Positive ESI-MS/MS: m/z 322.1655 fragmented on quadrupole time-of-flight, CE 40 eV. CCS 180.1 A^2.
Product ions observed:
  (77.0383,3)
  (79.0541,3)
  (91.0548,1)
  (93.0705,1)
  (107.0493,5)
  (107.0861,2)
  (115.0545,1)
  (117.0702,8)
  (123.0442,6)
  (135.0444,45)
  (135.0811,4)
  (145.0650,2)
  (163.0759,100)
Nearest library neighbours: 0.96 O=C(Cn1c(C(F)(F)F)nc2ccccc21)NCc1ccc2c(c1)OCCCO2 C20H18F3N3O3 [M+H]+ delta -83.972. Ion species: [M+H]+. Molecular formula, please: C17H23NO5. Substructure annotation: carboxylic acid; amide; benzene ring. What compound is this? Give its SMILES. CC(C)(CC(=O)O)CC(=O)NCc1ccc2c(c1)OCCCO2.
